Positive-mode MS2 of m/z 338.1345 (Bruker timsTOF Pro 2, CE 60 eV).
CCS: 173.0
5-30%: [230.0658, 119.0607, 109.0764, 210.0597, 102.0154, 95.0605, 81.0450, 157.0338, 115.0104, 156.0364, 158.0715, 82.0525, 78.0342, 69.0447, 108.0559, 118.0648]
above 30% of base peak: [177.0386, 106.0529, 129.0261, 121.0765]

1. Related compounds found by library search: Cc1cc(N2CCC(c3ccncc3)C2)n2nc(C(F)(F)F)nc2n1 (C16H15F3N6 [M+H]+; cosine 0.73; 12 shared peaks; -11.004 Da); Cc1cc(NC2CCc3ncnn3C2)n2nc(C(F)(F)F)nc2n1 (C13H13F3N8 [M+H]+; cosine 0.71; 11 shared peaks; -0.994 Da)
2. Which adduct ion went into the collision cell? [M+H]+
3. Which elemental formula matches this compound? C14H14F3N7
4. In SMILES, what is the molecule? Cc1cc(N2CCC(c3ncc[nH]3)C2)n2nc(C(F)(F)F)nc2n1
